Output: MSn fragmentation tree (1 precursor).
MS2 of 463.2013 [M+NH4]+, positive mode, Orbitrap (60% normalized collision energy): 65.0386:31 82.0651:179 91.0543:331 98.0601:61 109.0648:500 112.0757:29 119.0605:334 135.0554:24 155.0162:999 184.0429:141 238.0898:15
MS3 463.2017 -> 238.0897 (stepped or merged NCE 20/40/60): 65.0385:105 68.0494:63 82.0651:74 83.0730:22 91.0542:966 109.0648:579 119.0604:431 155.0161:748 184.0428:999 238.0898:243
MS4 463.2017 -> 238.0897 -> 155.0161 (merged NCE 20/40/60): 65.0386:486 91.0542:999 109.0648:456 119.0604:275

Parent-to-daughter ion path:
C22H31N4O5S+ -(C10H15N3O3)-> C12H16NO2S+ -(C5H9N)-> C7H7O2S+
1. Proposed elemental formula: C22H27N3O5S
2. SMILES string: c1(C)ccc(S(=O)(=O)N2CCC(C(=O)Nc3ccc(NC(=O)OCC)cc3)CC2)cc1
